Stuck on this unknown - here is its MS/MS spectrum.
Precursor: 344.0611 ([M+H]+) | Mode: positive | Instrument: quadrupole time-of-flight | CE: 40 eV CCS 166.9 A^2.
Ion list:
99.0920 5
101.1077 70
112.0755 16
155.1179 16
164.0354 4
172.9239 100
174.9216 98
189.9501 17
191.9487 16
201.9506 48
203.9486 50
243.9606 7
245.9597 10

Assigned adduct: [M+H]+. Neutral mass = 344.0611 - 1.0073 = 343.0538 Da.
The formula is C13H18BrN3O3 (+2.0 ppm, RDBE 6).
Assign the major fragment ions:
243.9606 C8H7BrNO3+, loss of C5H12N2
201.9506 C6H5BrNO2+, loss of C7H14N2O
189.9501 C5H5BrNO2+, loss of C8H14N2O
172.9239 C5H2BrO2+, loss of C8H17N3O
164.0354 C8H6NO3+, loss of C5H13BrN2
155.1179 C8H15N2O+, loss of C5H4BrNO2
112.0755 C6H10NO+, loss of C7H9BrN2O2
101.1077 C5H13N2+, loss of C8H6BrNO3
99.0920 C5H11N2+, loss of C8H8BrNO3
Result: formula C13H18BrN3O3, SMILES C1CN(C)CCN1C(=O)CCNC(=O)c1ccc(Br)o1
